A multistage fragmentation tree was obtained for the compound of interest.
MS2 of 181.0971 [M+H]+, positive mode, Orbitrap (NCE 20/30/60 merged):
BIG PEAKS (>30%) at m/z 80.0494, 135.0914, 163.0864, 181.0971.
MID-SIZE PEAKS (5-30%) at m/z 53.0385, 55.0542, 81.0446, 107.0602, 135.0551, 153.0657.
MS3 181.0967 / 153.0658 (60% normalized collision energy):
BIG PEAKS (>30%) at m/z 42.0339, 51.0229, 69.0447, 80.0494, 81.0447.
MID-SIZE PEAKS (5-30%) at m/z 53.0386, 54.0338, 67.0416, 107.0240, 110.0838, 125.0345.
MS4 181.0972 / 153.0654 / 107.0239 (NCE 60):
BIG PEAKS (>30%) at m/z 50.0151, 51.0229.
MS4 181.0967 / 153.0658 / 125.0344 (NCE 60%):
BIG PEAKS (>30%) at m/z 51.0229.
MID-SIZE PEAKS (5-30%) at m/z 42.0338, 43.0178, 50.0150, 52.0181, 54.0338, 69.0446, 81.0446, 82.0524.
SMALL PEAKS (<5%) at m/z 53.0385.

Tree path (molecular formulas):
C9H13N2O2+, minus C2H4 gives C7H9N2O2+, minus C2H6O gives C5H3N2O+
C9H13N2O2+, minus C2H4 gives C7H9N2O2+, minus C2H4 gives C5H5N2O2+
Question: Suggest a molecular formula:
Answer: C9H12N2O2
Question: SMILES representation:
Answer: CCn1cc(C(=O)O)c(C2CC2)n1
